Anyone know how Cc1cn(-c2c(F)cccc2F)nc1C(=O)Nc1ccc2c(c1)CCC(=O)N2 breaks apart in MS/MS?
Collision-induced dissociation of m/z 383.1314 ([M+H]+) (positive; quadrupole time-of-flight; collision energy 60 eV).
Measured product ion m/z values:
113.0206 4, 120.0250 15, 140.0313 79, 146.0409 9, 147.0557 13, 148.0316 10, 153.0440 16, 164.0315 6, 166.0473 17, 171.0557 7, 173.0522 29, 189.0662 13, 193.0577 5, 221.0530 100
Ion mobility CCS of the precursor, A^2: 198.1
